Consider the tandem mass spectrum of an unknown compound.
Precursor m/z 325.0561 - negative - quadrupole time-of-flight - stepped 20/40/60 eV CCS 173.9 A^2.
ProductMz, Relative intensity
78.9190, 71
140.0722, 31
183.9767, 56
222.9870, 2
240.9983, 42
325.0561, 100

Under [M-H]-, neutral M equals 325.0561 + 1.0073 = 326.0634 Da.
Elemental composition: C14H19BrN2O2, +1.2 ppm, RDBE 6.
MS2 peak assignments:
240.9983 C9H10BrN2O-, loss of C5H8O
183.9767 C7H7BrN-, loss of C7H11NO2
140.0722 C7H10NO2-, loss of C7H8BrN
78.9190 Br-, loss of C14H18N2O2; bromide
Fragment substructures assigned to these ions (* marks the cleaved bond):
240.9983 *NCC(=O)Nc1ccc(Br)cc1C
183.9767 *Nc1ccc(Br)cc1C
140.0722 *C(=O)CNC(=O)C(C)CC
Identity: N-{[(4-bromo-2-methylphenyl)carbamoyl]methyl}-2-methylbutanamide, C14H19BrN2O2, structure c1(C)cc(Br)ccc1NC(=O)CNC(=O)C(C)CC.
